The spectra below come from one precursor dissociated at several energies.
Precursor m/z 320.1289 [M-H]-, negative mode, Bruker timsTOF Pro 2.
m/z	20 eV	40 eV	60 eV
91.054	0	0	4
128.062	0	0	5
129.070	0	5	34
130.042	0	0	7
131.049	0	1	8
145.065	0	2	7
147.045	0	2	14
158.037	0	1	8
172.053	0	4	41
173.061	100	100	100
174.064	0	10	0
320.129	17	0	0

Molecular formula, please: C20H19NO3. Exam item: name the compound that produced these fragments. N-(2,6-dimethylphenyl)-5,7-dimethyl-4-oxo-4H-chromene-2-carboxamide. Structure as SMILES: Cc1cc(C)c2c(=O)cc(C(=O)Nc3c(C)cccc3C)oc2c1.
